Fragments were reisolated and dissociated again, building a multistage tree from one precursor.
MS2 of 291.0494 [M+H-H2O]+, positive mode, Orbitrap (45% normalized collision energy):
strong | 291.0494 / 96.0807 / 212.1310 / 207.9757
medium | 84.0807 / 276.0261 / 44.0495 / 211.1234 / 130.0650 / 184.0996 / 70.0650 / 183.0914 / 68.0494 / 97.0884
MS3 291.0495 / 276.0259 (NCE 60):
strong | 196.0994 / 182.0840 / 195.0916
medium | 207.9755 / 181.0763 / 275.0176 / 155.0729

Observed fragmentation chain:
C14H16BrN2+, minus CH3 gives C13H13BrN2+
1. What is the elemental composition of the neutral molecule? C14H17BrN2O
2. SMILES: CN1CCCC1C(O)c1c[nH]c2ccc(Br)cc12
